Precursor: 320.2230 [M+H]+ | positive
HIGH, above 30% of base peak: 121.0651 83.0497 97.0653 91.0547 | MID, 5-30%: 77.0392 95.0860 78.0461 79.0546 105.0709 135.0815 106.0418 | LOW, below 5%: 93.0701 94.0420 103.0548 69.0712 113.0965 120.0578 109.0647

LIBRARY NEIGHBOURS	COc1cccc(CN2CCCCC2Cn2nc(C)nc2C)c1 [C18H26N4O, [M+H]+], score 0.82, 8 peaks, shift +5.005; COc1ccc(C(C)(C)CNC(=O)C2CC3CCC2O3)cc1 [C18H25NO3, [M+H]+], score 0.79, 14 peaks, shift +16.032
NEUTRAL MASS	319.2147
FORMULA	C19H29NO3
PRECURSOR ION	C19H30NO3+
FRAGMENTS	121.0651 C8H9O+; 97.0653 C6H9O+; 95.0860 C7H11+; 91.0547 C7H7+; 83.0497 C5H7O+; 79.0546 C6H7+; 78.0461 C6H6+; 77.0392 C6H5+
GROUPS	amide, methoxy, benzene ring
SMILES	COc1cccc(CC(C)(C)NC(=O)C(C)C2CCOCC2)c1
INSTRUMENT	Bruker timsTOF Pro 2
COLLISION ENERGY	60 eV
CCS	175.4
